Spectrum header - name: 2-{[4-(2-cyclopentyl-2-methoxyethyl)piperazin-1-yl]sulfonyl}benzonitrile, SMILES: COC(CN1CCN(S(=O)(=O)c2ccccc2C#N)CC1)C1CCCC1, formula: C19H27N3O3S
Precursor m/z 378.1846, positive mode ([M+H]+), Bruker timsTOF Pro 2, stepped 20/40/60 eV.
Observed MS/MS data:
mz,intensity,formula
83.0614,4,C4H7N2+
95.0862,5,C7H11+
97.0769,18,C5H9N2+
99.0922,7,C5H11N2+
138.1286,11,C9H16N+
151.1248,5,
179.1553,7,C11H19N2+
180.1625,6,C11H20N2+
264.0810,44,C12H14N3O2S+
278.0969,10,C13H16N3O2S+
346.1591,48,C18H24N3O2S+
378.1860,100,C19H28N3O3S+
